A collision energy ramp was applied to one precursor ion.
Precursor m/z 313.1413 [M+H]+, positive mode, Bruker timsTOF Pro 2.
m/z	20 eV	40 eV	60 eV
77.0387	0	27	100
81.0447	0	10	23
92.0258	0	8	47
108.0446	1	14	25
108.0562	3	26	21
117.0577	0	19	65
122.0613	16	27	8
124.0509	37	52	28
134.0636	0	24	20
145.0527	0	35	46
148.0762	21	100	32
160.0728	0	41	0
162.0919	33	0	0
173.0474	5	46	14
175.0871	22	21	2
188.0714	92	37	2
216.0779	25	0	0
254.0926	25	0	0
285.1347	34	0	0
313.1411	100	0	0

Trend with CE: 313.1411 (C15H17N6O2+) dominant early, 77.0387 (C6H5+) dominant late.
MS2 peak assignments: 216.0779 C11H10N3O2+, 124.0509 C5H6N3O+, 108.0562 C5H6N3+, 92.0258 C4H2N3+, 81.0447 C4H5N2+, 77.0387 C6H5+. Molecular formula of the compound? C15H16N6O2. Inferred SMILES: O=C(Nc1cnn(C)c1)c1nnn(-c2ccc(OC)cc2)c1C.
